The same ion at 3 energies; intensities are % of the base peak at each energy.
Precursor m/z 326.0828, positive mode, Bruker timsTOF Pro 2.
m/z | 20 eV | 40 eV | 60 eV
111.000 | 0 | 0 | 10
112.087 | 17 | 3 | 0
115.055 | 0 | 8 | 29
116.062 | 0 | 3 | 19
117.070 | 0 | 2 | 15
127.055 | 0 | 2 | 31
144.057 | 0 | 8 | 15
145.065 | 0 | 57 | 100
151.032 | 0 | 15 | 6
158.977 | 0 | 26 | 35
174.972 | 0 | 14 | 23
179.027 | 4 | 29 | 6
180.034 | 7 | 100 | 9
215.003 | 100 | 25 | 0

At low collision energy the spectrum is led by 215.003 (C10H9Cl2O+); at high energy, 145.065 (C10H9O+) takes over.
What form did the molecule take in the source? [M+H]+. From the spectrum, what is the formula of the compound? C15H17Cl2N3O. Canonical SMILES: Clc1ccc2c(c1Cl)OCCCC2NCCn1cccn1.
